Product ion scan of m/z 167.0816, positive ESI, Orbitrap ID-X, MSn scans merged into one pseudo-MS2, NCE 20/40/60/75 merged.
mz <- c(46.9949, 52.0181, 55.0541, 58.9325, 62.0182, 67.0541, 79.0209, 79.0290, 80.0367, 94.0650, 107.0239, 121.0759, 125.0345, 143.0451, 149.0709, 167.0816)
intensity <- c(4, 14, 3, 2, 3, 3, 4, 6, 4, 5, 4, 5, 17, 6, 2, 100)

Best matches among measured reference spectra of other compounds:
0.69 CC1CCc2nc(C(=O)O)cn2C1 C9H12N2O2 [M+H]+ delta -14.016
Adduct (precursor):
[M+H]+
Empirical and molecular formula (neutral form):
C8H10N2O2
In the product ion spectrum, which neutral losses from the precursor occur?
CH2O2 (formic acid (or H2O + CO)) to 121.0759
Anyone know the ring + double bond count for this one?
5
In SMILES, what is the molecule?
O=C(O)c1cn2c(n1)CCCC2
